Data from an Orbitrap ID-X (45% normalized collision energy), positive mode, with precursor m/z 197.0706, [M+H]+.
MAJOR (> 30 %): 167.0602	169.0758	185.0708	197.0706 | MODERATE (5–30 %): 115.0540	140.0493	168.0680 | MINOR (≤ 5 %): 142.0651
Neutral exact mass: 196.0637
Peak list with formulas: 169.0758 C11H9N2+, 168.0680 C11H8N2+, 167.0602 C11H7N2+
Which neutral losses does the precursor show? CO (carbon monoxide) to 169.0758; CH2O (formaldehyde) to 167.0602
Provide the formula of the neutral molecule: C12H8N2O
Which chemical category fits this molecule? Alkaloids and derivatives / Harmala alkaloids
Functional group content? aldehyde, benzene ring, pyridine, indole
Q: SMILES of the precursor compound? C(=O)c1nccc2c1[nH]c1ccccc12
Substance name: 9H-pyrido[3,4-b]indole-1-carbaldehyde
Reported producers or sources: Picrasma quassioides
